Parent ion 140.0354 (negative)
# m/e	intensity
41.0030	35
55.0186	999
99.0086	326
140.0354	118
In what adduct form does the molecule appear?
[M-H]-
Possible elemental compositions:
C6H7NO3 (+0.6 ppm), C4H9F2NS (+2.1 ppm)
Molecular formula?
C6H7NO3
Major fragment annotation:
41.0030 C2HO-
SMILES:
Cc1nocc1CC(=O)O
MS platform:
Orbitrap ID-X, MSn scans merged into one pseudo-MS2
Collision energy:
stepped or merged NCE 15/20/40/60
